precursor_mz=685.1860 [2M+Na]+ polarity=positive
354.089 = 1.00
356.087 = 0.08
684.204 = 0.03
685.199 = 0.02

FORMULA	C16H17N3O3S
INSTRUMENT	Bruker timsTOF Pro 2
COLLISION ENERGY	20 eV
CCS	239.7
